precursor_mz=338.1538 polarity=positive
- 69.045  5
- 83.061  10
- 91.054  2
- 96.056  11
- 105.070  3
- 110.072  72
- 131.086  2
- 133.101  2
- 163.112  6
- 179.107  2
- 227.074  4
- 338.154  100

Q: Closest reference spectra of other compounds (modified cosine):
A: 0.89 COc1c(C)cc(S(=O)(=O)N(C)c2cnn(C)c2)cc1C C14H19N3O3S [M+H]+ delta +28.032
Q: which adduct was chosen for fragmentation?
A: [M+H]+
Q: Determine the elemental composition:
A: C16H23N3O3S
Q: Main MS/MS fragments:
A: 110.072 C5H8N3+; 96.056 C4H6N3+; 83.061 C4H7N2+
Q: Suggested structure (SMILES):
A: COc1cc(C)c(S(=O)(=O)N(C)c2cnn(C)c2)cc1C(C)C
Q: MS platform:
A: Bruker timsTOF Pro 2
Q: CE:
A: stepped 20/40/60 eV
Q: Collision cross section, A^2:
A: 186.6
